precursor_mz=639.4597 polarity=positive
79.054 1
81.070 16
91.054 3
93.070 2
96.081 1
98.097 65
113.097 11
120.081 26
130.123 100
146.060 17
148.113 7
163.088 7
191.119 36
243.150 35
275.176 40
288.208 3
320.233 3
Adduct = [2M+H]+
Neutral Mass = 319.2260
Formula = C18H29N3O2
Rdbe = 6
Groups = methoxy; tertiary amine; urea; benzene ring
Smiles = c1cc(CNC(=O)NC2CCCCC2OC)ccc1CN(C)C
Instrument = Bruker timsTOF Pro 2
Collision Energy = 60 eV
Ccs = 257.4
